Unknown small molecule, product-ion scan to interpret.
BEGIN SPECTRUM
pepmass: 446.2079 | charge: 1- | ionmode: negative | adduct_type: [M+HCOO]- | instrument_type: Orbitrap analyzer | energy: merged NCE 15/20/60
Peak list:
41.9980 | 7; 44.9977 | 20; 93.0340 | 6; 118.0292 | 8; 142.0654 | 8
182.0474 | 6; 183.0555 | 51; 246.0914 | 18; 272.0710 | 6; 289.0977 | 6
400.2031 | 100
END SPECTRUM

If [M+HCOO]- is correct, the neutral compound is 446.2079 - 44.9982 = 401.2097 Da.
Only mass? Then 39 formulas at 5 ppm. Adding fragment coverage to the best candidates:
C17H31N5O4S +0.1 ppm, 95%
C15H25F2N9O2 -0.6 ppm, 100%
C25H27N3O2 -1.6 ppm, 100%
C18H27N9S -3.3 ppm, 95%
Parsimony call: C25H27N3O2 (-1.6 ppm, RDBE 14) beats C15H25F2N9O2, which covers the fragments equally but needs more heteroatom kinds.
Assign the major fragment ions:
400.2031 C25H26N3O2-, loss of formic acid from the adduct (CH2O2)
246.0914 C17H12NO-, loss of C9H16N2O3
183.0555 C11H7N2O-, loss of C15H21NO3
142.0654 C10H8N-, loss of C16H20N2O4
118.0292 C7H4NO-, loss of C19H24N2O3
Substructures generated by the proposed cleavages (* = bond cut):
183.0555 *NC(=O)c1cc2ccccc2nc1C
142.0654 *c1cc2ccccc2nc1C
Our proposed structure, Cc1nc2ccccc2cc1C(=O)NC1CC2(CCN(C)CC2)Oc2ccccc21, matches the formula C25H27N3O2.
